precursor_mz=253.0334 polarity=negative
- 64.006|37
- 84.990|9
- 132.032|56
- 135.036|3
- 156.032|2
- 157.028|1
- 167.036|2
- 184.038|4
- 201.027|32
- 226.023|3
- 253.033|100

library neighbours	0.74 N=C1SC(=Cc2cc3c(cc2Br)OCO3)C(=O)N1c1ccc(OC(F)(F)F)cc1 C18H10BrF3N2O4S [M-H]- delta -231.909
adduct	[M-H]-
formula	C10H5F3N4O
class	Benzene and substituted derivatives / Phenylhydrazines
smiles	N#CC(C#N)=NNc1ccc(OC(F)(F)F)cc1
name	FCCP
instrument	Orbitrap ID-X
collision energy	stepped or merged NCE 20/45/60
